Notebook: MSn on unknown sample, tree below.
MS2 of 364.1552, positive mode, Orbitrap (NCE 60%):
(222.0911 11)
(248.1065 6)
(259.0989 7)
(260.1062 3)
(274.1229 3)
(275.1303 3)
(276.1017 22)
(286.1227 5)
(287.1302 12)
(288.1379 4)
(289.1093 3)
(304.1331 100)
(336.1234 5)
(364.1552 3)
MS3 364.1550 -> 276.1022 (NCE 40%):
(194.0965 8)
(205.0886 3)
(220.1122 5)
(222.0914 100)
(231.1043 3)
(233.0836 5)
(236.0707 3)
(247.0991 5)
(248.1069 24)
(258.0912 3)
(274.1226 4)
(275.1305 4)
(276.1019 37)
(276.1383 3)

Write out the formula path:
C22H22NO4+ -(C4H8O2)-> C18H14NO2+
ADDUCT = [M+H]+
FORMULA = C22H21NO4
SMILES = COC(=O)C(O)c1c(C)nc2ccccc2c1-c1ccc2c(c1)CCCO2
NAME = methyl 2-(4-(chroman-6-yl)-2-methylquinolin-3-yl)-2-hydroxyacetate
